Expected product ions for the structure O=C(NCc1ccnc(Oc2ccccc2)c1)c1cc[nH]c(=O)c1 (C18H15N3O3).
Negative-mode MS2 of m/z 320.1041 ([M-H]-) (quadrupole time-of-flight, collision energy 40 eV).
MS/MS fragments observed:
94.0303	100	C5H4NO-
93.0354	56	C6H5O-
170.0608	49	C11H8NO-
320.1048	8	C18H14N3O3-
122.0267	3	C6H4NO2-
213.0638	3
214.0655	3
Ion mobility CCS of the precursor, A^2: 186.4
